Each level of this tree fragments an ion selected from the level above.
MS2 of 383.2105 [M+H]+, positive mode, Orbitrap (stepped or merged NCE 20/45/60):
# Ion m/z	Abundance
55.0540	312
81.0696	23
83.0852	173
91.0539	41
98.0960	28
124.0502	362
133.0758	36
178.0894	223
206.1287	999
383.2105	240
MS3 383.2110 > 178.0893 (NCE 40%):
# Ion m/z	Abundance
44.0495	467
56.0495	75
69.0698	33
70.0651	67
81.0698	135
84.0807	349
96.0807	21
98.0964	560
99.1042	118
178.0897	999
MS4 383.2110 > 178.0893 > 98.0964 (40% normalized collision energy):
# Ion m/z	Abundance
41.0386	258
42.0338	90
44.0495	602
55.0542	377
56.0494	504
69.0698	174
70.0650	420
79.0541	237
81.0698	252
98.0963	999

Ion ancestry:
C18H31N4O3S+ -(C11H15N3O)-> C7H16NO2S+ -(CH4O2S)-> C6H12N+
Provide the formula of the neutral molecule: C18H30N4O3S
Enter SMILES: Cn1cc(NC(=O)N2CCCC(CS(C)(=O)=O)C2)c(C2CCCCC2)n1
